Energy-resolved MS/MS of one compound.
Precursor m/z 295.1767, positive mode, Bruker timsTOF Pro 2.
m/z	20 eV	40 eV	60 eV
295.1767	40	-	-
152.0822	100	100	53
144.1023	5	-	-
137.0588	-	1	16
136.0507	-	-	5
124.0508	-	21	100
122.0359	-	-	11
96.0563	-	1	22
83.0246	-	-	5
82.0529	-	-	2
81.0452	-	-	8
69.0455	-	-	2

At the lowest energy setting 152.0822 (C7H10N3O+) is the base peak; at the highest, 124.0508 (C5H6N3O+) is.
Ion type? [M+H]+
Major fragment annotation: 152.0822 C7H10N3O+; 137.0588 C8H9O2+; 124.0508 C5H6N3O+; 122.0359 C5H4N3O+; 96.0563 C4H6N3+
Identify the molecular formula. C14H22N4O3
Structure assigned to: N-(3-ethyl-1-methyl-1H-pyrazol-5-yl)-2,6-dioxa-9-azaspiro[4.5]decane-9-carboxamide
Please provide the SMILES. CCc1cc(NC(=O)N2CCOC3(CCOC3)C2)n(C)n1
